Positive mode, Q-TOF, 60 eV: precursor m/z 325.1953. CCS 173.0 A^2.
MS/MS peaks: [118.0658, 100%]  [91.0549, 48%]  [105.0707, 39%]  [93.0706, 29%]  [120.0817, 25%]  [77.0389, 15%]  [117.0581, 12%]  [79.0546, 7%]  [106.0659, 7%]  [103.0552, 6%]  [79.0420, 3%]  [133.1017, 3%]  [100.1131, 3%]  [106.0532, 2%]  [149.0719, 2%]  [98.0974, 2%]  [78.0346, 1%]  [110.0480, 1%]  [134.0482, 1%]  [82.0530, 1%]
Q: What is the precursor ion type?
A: [M+H]+
Q: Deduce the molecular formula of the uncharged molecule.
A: C17H28N2O2S
Q: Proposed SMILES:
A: CCCS(=O)(=O)NCc1ccccc1CN1CCCC(C)C1
Q: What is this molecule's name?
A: N-({2-[(3-methylpiperidin-1-yl)methyl]phenyl}methyl)propane-1-sulfonamide
